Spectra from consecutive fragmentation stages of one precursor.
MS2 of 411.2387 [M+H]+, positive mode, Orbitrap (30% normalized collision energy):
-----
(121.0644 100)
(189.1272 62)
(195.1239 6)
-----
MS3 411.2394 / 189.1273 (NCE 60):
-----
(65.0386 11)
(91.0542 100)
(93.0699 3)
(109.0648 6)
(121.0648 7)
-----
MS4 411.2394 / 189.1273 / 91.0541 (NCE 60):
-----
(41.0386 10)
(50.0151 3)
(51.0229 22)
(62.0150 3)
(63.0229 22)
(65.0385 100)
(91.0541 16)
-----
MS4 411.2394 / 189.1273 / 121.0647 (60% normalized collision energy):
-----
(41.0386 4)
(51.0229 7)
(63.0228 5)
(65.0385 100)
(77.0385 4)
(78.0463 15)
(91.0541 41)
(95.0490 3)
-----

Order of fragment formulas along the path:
C23H31N4O3+, minus C10H14N4O2 gives C13H17O+, minus C6H10O gives C7H7+
C23H31N4O3+, minus C10H14N4O2 gives C13H17O+, minus C5H8 gives C8H9O+
1. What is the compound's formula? C23H30N4O3
2. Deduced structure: COc1ccccc1C1(C(=O)NC2CCCN(c3ccn(C)n3)C2=O)CCCCC1
